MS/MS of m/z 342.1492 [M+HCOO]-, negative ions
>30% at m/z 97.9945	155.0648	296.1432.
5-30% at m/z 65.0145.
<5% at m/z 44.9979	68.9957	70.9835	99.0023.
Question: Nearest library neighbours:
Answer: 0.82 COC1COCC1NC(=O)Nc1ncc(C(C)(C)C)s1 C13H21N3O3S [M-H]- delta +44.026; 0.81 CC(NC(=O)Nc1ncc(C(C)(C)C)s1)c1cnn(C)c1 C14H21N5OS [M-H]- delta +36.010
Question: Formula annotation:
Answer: C14H23N3O2S
Question: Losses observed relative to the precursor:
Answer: CH2O2 (formic acid from the adduct) to 296.1432
Question: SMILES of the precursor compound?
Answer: CC(C)(C)c1cnc(NC(=O)NC2CC(O)C2(C)C)s1
Question: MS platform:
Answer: Orbitrap ID-X, MSn scans merged into one pseudo-MS2
Question: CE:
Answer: NCE 15/20/40/60 merged
